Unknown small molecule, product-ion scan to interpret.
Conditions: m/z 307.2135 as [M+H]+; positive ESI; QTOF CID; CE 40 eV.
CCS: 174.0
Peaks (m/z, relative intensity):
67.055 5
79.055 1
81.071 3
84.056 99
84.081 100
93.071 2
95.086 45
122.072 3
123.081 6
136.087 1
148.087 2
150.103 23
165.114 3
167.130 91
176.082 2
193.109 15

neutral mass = 306.2056
precursor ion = C16H27N4O2+
fragments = 167.130 C8H15N4+; 150.103 C8H12N3+; 95.086 C7H11+; 84.081 C5H10N+; 84.056 C3H6N3+
formula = C16H26N4O2
rdbe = 6
groups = amide, alcohol, piperidine
smiles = n1c(C2CCCCN2C(=O)CC2(O)CCCCC2)n[nH]c1C
